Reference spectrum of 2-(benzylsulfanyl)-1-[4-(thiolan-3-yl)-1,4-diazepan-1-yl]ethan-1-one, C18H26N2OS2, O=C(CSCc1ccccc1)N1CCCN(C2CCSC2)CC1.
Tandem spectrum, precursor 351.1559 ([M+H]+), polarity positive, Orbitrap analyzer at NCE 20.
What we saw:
BEGIN PEAKS
[87.026, 0.090];
[91.054, 0.040];
[158.063, 0.033];
[187.126, 0.103];
[222.095, 0.068];
[227.121, 0.023];
[265.137, 0.095];
[351.155, 1.000]
END PEAKS
